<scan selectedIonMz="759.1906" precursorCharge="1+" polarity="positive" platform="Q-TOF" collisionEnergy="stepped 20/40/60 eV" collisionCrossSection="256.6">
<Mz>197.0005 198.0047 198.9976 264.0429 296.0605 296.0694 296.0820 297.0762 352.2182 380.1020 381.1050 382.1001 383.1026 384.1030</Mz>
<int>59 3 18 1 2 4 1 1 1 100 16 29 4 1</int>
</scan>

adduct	[2M+H]+
formula	C17H18ClN3O5
smiles	COC1CC(c2nnc(C)o2)N(C(=O)c2cc(Cl)c3c(c2)OCCO3)C1
